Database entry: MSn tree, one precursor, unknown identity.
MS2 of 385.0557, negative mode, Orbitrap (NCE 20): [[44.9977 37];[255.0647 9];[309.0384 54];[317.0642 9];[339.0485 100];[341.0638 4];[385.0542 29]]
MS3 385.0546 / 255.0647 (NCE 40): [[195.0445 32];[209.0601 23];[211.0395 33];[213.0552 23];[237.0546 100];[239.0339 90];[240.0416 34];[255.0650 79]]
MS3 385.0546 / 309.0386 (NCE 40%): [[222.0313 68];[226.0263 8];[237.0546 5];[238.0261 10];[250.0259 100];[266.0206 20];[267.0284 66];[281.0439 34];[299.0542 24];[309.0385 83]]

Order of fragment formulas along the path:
C19H13O9-, minus C4H2O5 gives C15H11O4-
C19H13O9-, minus C2H4O3 gives C17H9O6-
What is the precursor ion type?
[M+HCOO]-
What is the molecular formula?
C18H12O7
Name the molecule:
Austocystin I
In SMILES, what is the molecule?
COc1c2c(cc3oc4cccc(O)c4c(=O)c13)OC1OC=CC21O
